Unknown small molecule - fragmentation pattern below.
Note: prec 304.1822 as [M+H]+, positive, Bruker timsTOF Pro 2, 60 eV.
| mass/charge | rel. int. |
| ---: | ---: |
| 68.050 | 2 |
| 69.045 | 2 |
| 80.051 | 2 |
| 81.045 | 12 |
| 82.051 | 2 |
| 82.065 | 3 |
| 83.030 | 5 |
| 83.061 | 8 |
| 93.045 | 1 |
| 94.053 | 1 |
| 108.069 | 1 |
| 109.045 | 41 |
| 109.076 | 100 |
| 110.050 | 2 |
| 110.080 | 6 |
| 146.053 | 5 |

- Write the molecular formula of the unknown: C17H22FN3O
- Which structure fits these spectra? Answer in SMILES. CC(CC(=O)NC(C)c1nccn1C)Cc1cccc(F)c1
